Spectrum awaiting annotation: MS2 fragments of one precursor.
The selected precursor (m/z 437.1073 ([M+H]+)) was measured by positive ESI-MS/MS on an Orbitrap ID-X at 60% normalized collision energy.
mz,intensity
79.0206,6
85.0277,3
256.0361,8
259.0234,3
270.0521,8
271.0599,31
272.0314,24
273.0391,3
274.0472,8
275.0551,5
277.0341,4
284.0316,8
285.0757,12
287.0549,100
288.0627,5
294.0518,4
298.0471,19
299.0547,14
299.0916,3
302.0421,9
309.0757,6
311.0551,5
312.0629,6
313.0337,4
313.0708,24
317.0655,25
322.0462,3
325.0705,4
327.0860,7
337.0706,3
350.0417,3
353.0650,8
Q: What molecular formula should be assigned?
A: C20H20O11
Q: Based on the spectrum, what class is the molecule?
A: Benzopyrans
Q: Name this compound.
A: 7-O-Methylmangiferin
Q: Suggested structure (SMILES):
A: COc1cc2c(=O)c3c(O)c(C4OC(CO)C(O)C(O)C4O)c(O)cc3oc2cc1O
